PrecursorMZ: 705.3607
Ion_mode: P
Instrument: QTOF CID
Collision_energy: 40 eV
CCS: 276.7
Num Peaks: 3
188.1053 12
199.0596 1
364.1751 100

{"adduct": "[2M+Na]+", "neutral_mass": "341.1852", "formula": "C18H23N5O2", "fragments": "364.1751 C18H23N5NaO2+, 188.1053 C10H15NNaO+", "smiles": "Cc1ccc(CN(CCO)C(=O)Nc2nn(C(C)C)cc2C#N)cc1"}
